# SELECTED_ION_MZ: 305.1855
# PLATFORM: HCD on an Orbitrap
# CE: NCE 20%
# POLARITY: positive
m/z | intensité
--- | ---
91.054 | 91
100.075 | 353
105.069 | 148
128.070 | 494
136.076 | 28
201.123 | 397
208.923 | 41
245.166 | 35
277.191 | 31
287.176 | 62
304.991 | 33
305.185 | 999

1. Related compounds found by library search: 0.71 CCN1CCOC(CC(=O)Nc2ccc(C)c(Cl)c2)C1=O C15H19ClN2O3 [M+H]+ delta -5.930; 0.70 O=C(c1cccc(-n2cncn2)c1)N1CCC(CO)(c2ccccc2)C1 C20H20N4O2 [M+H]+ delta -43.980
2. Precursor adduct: [M+H]+
3. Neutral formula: C17H24N2O3
4. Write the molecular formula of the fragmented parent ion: C17H25N2O3+
5. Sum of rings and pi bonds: 7
6. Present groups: amide, lactam, benzene ring, morpholine
7. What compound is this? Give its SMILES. CCN1CCOC(CC(=O)Nc2ccc(C(C)C)cc2)C1=O
